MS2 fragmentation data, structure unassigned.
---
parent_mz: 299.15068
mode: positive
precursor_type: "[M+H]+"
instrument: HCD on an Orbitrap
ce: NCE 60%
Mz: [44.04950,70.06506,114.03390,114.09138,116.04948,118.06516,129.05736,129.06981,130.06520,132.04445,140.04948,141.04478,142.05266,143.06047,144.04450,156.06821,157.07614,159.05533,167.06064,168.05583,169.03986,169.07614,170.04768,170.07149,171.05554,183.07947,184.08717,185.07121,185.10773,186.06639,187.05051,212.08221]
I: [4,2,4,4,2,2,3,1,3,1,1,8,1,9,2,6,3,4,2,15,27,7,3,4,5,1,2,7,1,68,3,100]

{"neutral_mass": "298.1430", "precursor_ion": "C16H19N4O2+", "fragments": "212.08221 C12H10N3O+; 186.06639 C10H8N3O+; 169.03986 C10H5N2O+; 168.05583 C10H6N3+; 44.04950 C2H6N+", "neutral_losses": "C4H9NO (morpholine) to 212.08221", "formula": "C16H18N4O2", "rdbe": "10", "groups": "tertiary amine, benzene ring, indole, morpholine", "smiles": "O=c1c2[nH]c3ccccc3c2cnn1CCN1CCOCC1"}
